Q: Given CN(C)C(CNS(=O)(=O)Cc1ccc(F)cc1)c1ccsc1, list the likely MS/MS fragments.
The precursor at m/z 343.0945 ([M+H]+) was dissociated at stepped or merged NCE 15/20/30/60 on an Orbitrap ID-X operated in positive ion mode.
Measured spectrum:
46.065:12[C2H8N+] 109.044:100[C7H6F+] 205.048:2 234.075:30 298.037:3[C13H13FNO2S2+] 343.094:41[C15H20FN2O2S2+]
